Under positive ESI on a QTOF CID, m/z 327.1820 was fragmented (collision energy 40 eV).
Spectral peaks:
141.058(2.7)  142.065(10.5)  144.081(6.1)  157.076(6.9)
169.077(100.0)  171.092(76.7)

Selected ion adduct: [M+H]+. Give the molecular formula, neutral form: C18H22N4O2. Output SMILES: NC(=O)CC1(O)CCCN(Cc2ccc(-c3ccccn3)nc2)C1. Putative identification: 2-[1-({[2,2'-bipyridin]-5-yl}methyl)-3-hydroxypiperidin-3-yl]acetamide.
